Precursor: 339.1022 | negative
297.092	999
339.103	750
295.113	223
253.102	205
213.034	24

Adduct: [M-H]-
Candidate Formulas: C15H20N2O5S (+0.5 ppm), C9H21N6O4PS (+3.6 ppm), C15H27Cl2O2P (-9.1 ppm); 84 CHNOPSFCl formulas within 10 ppm
Formula: C15H20N2O5S
Fragments: 297.092 C13H17N2O4S-; 295.113 C14H19N2O3S-; 253.102 C12H17N2O2S-
Neutral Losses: C2H2O (ketene) to 297.092, CO2 (carbon dioxide) to 295.113
Groups: carboxylic acid, amide, sulfonamide, benzene ring, pyrrolidine
Smiles: CC(=O)Nc1ccc(S(=O)(=O)N2CCCC2CCC(=O)O)cc1
Instrument: Bruker timsTOF Pro 2
Collision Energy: 20 eV
Ccs: 171.5
